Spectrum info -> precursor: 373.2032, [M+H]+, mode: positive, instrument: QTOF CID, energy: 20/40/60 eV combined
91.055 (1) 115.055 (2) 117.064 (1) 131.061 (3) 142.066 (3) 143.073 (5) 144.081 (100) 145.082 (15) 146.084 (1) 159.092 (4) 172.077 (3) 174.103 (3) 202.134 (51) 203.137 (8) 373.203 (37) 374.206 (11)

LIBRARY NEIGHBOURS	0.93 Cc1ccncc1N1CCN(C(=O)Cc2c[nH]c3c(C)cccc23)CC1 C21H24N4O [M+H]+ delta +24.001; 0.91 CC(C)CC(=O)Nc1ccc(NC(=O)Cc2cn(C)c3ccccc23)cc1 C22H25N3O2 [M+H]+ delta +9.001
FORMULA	C23H24N4O
FRAGMENTS	202.134 C12H16N3+, 144.081 C10H10N+, 143.073 C10H9N+
SMILES	Cc1cccc2c(CC(=O)N3CCCN(c4ccccc4C#N)CC3)c[nH]c12
NAME	2-{4-[2-(7-methyl-1H-indol-3-yl)acetyl]-1,4-diazepan-1-yl}benzonitrile
